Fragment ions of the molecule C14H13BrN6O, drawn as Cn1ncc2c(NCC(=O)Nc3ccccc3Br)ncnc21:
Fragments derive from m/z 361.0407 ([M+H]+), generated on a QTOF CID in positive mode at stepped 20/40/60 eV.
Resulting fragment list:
mz,intensity
133.0512,28
162.0780,100
190.0727,54
361.0412,6
